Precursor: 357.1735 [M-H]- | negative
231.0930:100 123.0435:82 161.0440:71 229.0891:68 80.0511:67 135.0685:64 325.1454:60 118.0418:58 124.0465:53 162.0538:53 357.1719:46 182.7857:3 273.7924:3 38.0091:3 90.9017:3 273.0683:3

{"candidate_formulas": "C19H23FN4O2 (+0.8 ppm), C18H28ClFN2O2 (-4.3 ppm), C19H26N4OS (-5.5 ppm), C15H29ClF2N2O3 (-7.5 ppm), C15H19FN10 (+8.3 ppm); 57 CHNOPSFCl formulas within 10 ppm", "formula": "C19H23FN4O2", "smiles": "COC1CN(C(=O)C2(c3cccc(F)c3)CCCC2)CC1c1c[nH]nn1", "instrument": "Bruker timsTOF Pro 2", "collision_energy": "40 eV", "ccs": "194.2"}
